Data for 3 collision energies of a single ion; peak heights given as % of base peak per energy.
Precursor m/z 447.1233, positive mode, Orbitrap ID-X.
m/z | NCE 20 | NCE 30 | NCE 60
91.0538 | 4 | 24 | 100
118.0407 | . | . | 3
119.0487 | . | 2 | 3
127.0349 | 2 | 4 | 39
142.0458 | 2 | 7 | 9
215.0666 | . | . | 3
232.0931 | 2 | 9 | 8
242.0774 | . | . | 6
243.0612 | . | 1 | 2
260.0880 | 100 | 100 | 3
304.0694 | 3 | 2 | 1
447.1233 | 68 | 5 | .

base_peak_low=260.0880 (C15H12F2NO+); base_peak_high=91.0538 (C7H7+)
adduct: [M+H]+
fragments: 260.0880 C15H12F2NO+, 127.0349 C7H5F2+, 91.0538 C7H7+
formula: C22H15F5N4O
smiles: O=C(NCc1ccc(F)cc1F)c1ccc(Cn2c(C(F)(F)F)nc3cccnc32)cc1
name: N-[(2,4-DIFLUOROPHENYL)METHYL]-4-{[2-(TRIFLUOROMETHYL)-3H-IMIDAZO[4,5-B]PYRIDIN-3-YL]METHYL}BENZAMIDE
